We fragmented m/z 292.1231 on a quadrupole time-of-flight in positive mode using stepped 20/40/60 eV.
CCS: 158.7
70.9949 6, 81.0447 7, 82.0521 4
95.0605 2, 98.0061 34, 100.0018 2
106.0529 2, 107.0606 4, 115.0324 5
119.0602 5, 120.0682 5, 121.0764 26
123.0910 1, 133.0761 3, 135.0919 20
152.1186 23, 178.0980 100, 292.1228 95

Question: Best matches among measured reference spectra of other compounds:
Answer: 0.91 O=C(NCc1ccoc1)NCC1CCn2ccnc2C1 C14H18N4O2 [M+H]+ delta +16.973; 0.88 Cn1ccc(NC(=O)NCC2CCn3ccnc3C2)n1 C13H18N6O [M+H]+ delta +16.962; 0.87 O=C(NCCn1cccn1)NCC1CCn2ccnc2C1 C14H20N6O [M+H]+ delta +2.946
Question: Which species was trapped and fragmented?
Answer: [M+H]+
Question: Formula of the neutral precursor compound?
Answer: C13H17N5OS
Question: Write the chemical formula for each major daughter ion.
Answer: 178.0980 C9H12N3O+; 152.1186 C8H14N3+; 135.0919 C8H11N2+; 121.0764 C7H9N2+; 98.0061 C4H4NS+
Question: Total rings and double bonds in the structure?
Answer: 8
Question: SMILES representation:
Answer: O=C(NCc1cscn1)NCC1CCn2ccnc2C1
Question: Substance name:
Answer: 3-({5H,6H,7H,8H-imidazo[1,2-a]pyridin-7-yl}methyl)-1-[(1,3-thiazol-4-yl)methyl]urea
